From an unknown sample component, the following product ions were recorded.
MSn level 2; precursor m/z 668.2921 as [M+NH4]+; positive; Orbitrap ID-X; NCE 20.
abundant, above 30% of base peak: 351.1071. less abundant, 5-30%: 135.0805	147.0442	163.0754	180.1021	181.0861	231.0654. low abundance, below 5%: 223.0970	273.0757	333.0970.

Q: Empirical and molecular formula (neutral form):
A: C32H42O14
Q: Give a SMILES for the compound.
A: CC(=O)OCC1(O)CCC2C(COC3OC(CO)C(O)C(O)C3OC(=O)C=Cc3ccc(O)cc3)=COC(OC(=O)CC(C)C)C21
